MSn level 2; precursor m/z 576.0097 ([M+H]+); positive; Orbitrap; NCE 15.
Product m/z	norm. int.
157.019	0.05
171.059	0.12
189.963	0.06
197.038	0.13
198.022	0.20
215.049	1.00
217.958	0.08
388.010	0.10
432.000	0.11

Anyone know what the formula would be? C17H17N7O8S4. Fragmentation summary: 215.049 C8H11N2O3S+; 198.022 C8H8NO3S+; 197.038 C8H9N2O2S+.
